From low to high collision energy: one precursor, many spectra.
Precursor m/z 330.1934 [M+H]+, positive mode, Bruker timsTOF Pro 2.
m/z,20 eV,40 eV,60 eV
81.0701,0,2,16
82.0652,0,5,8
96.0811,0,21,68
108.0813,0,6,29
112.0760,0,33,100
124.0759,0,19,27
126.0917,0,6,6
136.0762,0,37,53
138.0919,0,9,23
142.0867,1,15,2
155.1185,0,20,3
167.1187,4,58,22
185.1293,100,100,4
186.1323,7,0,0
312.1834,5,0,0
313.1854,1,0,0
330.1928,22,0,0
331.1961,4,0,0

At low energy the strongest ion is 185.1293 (C9H17N2O2+), but at high energy 112.0760 (C6H10NO+) outgrows it.
Q: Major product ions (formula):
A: 185.1293 C9H17N2O2+; 167.1187 C9H15N2O+; 155.1185 C8H15N2O+; 142.0867 C7H12NO2+; 138.0919 C8H12NO+; 136.0762 C8H10NO+; 124.0759 C7H10NO+; 112.0760 C6H10NO+
Q: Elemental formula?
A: C17H23N5O2
Q: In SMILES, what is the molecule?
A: CNC(=O)CC1(O)CCCN(Cc2nncn2-c2ccccc2)C1
